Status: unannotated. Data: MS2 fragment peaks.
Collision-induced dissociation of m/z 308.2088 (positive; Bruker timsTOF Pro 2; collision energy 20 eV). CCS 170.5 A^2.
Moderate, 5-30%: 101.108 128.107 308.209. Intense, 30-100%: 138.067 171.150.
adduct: [M+H]+
neutral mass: 307.2008
precursor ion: C15H26N5O2+
fragments: 171.150 C9H19N2O+, 138.067 C6H8N3O+, 128.107 C7H14NO+, 101.108 C5H13N2+
formula: C15H25N5O2
rdbe: 6
groups: amide, urea, pyrazole
smiles: CCCC(=O)N1CCCN(C(=O)Nc2cc(C)nn2C)CC1
name: 4-butanoyl-N-(1,3-dimethyl-1H-pyrazol-5-yl)-1,4-diazepane-1-carboxamide
